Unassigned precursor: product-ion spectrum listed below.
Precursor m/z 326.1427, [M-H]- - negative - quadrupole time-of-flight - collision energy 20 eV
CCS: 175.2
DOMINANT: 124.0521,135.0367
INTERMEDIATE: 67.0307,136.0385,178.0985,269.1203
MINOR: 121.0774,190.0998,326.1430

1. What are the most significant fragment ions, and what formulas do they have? 178.0985 C9H12N3O-; 135.0367 C7H4FN2-; 124.0521 C5H6N3O-
2. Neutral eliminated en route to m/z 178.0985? C8H5FN2
3. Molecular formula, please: C17H18FN5O
4. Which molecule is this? 1-[1-(2-cyano-3-fluorophenyl)piperidin-3-yl]-N-methyl-1H-pyrazole-3-carboxamide
5. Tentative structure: Fc1cccc(N2CCCC(n3ccc(C(=O)NC)n3)C2)c1C#N
